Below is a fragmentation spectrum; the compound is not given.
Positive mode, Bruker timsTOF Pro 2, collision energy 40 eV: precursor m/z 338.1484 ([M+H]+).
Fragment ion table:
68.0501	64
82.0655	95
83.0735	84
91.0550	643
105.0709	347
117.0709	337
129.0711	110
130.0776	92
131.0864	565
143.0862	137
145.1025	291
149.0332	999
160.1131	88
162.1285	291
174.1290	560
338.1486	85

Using [M+H]+, the arithmetic 338.1484 - 1.0073 gives 337.1411 Da for M.
With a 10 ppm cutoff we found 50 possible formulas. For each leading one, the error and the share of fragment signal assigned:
C17H18F3N3O +2.7 ppm, 100%
C15H15N9O +3.5 ppm, 100%
C19H19N3O3 -4.5 ppm, 100%
In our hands C17H18F3N3O and C15H15N9O covered the product ions equally; we went with C17H18F3N3O (+2.7 ppm, RDBE 9).
Formulas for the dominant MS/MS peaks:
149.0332 C5H4F3N2+, loss of C12H15NO
83.0735 C5H9N+, loss of C12H10F3N2O
82.0655 C5H8N+, loss of C12H11F3N2O
68.0501 C4H6N+, loss of C13H13F3N2O
Cleavage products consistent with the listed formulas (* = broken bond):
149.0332 *Cn1ccc(C(F)(F)F)n1
83.0735 *CC1CCN(*)C1
82.0655 *CC1CCN(*)C1
68.0501 *C1CCN(*)C1
Best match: C(C(=O)N1CCC(Cc2ccccc2)C1)n1ccc(C(F)(F)F)n1 [C17H18F3N3O]
Heads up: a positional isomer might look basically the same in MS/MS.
